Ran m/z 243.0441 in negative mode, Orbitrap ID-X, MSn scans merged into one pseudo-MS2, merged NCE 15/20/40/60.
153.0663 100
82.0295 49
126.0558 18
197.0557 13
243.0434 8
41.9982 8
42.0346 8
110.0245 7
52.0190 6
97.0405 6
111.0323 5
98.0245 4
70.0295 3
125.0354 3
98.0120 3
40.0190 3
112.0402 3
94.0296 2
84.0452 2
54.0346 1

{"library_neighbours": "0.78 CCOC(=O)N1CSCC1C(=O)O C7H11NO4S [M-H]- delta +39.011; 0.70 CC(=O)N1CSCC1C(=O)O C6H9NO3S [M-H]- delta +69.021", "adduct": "[M-H]-", "neutral_mass": "244.0518", "formula": "C9H12N2O4S", "class": "Carboxylic acids and derivatives / Amino acids, peptides, and analogues", "name": "Pidotimod", "smiles": "O=C1CCC(C(=O)N2CSCC2C(=O)O)N1"}
